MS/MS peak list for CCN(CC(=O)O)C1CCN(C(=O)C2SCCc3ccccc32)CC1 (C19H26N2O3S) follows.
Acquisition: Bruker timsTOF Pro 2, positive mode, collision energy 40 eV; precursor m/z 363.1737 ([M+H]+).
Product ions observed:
FAINT (≤ 5 %): 121.0649 [C8H9O+] 216.1389 [C14H18NO+]
MODERATE (5–30 %): 84.0810 [C5H10N+] 115.0549 [C9H7+] 151.0391
INTENSE (> 30 %): 149.0428 [C9H9S+]
